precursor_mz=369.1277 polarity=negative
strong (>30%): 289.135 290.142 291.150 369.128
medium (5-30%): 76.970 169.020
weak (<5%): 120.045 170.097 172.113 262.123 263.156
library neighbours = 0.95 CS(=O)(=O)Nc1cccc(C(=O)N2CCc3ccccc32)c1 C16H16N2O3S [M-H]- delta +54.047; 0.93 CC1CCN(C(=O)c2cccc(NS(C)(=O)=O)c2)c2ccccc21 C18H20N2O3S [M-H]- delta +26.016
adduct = [M-H]-
formula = C20H22N2O3S
fragments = 291.150 C19H19N2O-, 290.142 C19H18N2O-, 289.135 C19H17N2O-
smiles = CS(=O)(=O)Nc1cccc(C(=O)N2CC3(CCCC3)c3ccccc32)c1
instrument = Bruker timsTOF Pro 2
collision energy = 40 eV
ccs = 188.8
